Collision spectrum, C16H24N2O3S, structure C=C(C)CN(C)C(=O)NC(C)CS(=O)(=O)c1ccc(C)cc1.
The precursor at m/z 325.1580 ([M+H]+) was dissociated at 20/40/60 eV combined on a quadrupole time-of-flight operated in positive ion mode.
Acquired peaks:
112.076[100]; 86.097[65]; 325.159[57]; 84.081[21]; 91.054[21]; 155.017[15]; 214.091[13]; 197.064[9]; 240.069[4]; 71.073[3]; 139.022[3]; 169.134[2]
Ion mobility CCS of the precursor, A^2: 174.3
